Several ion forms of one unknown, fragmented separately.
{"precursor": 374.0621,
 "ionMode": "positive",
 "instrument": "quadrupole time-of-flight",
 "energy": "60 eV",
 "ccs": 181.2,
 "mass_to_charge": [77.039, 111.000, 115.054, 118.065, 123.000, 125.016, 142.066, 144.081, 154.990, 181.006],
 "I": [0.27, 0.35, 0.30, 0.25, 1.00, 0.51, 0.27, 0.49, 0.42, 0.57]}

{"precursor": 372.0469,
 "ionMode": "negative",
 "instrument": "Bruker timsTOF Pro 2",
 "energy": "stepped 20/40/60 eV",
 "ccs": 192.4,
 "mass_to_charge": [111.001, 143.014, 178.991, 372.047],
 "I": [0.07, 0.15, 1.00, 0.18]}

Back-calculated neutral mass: 373.0548 from 374.0621 as [M+H]+, 373.0542 from 372.0469 as [M-H]-.
FORMULA: C19H16ClNO3S
FRAGMENTS: from the [M+H]+ precursor, 181.006 C9H6ClO2+, 125.016 C7H6Cl+, 118.065 C8H8N+, 77.039 C6H5+
SMILES: CSCc1cccc(NC(=O)c2cc(=O)c3cc(Cl)ccc3o2)c1C
